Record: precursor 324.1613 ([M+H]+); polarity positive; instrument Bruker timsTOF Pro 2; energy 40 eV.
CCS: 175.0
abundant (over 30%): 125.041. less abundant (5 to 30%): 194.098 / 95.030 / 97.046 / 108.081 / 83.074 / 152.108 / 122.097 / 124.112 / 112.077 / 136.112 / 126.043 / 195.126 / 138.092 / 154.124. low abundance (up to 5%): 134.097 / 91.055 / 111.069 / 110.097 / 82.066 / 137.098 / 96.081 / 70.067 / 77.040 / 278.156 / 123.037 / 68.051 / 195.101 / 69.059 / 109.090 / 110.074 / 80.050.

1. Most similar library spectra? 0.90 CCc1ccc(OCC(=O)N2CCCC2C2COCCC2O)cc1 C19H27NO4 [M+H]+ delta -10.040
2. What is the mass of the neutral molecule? 323.1533
3. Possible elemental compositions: C12H26ClN5OS (-2.0 ppm), C17H22FNO4 (+2.3 ppm), C17H25NO3S (-4.6 ppm), C12H23ClFN5O2 (+4.9 ppm), C20H21NO3 (+5.8 ppm); 31 CHNOPSFCl formulas within 10 ppm
4. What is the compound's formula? C17H22FNO4
5. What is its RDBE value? 7
6. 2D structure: O=C(COc1ccc(F)cc1)N1CCCC1C1COCCC1O
